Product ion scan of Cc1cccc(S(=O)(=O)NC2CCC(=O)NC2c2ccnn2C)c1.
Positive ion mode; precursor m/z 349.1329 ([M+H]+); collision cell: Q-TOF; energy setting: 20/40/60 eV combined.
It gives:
Ion m/z, RelativeIntensity
83.0610, 148
91.0548, 223
95.0608, 99
133.0743, 142
134.0727, 87
148.0872, 308
149.0945, 138
150.1028, 626
177.0898, 437
194.1164, 999
332.1066, 135
349.1331, 381
CCS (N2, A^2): 182.1
